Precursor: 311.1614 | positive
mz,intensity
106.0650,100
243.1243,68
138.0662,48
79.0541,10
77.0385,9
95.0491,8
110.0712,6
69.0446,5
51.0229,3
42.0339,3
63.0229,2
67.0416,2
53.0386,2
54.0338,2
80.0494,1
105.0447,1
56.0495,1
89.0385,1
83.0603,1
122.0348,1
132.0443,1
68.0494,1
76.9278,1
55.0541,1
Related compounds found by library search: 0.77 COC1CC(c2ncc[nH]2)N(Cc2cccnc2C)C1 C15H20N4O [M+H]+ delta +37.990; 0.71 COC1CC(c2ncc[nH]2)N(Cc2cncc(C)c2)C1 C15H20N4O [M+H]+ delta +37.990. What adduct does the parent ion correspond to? [M+H]+. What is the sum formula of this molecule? C16H18N6O. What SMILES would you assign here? Cc1cc(NC(=O)Nc2ccc(Cn3ccnc3)cc2)nn1C. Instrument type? Orbitrap ID-X, MSn scans merged into one pseudo-MS2. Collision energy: merged NCE 15/20/40/60.
